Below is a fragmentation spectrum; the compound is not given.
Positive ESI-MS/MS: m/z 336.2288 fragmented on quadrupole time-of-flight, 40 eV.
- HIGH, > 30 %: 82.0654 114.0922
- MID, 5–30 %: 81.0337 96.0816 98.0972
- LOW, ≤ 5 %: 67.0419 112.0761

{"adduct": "[M+H]+", "formula": "C18H29N3O3", "smiles": "C1(N(Cc2ccco2)C(=O)C2CC(OC)CN2C)CCN(C)CC1", "name": "(2S,4S)-N-[(furan-2-yl)methyl]-4-methoxy-1-methyl-N-(1-methylpiperidin-4-yl)pyrrolidine-2-carboxamide"}
